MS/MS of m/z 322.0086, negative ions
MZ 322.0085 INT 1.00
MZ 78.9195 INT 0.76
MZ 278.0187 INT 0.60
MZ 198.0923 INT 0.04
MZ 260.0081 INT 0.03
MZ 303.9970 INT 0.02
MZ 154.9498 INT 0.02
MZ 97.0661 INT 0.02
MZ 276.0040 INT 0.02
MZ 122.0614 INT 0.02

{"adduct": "[M-H]-", "formula": "C14H14BrNO3", "fragments": "278.0187 C13H13BrNO-, 198.0923 C13H12NO-, 78.9195 Br-", "diagnostic_ions": "78.9195 = bromide", "groups": "carboxylic acid, amide, benzene ring, aryl bromide", "smiles": "O=C(O)C1CC1C(=O)NC1(c2ccc(Br)cc2)CC1", "instrument": "Bruker timsTOF Pro 2", "collision_energy": "stepped 20/40/60 eV", "ccs": "170.1"}
